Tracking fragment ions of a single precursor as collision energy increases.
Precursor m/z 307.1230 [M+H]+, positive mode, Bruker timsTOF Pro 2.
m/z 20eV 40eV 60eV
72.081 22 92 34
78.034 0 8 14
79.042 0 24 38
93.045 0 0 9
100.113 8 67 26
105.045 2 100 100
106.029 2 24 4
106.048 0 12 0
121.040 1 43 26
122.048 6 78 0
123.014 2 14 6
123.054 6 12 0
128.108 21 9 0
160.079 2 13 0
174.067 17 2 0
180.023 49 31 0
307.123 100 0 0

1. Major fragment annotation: 180.023 C7H6N3OS+; 160.079 C7H14NOS+; 128.108 C7H14NO+; 100.113 C6H14N+; 79.042 C5H5N+; 78.034 C5H4N+; 72.081 C4H10N+
2. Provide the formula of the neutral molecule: C14H18N4O2S
3. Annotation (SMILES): c1cc(-c2nnc(SC(C)C(=O)N(CC)CC)o2)ccn1
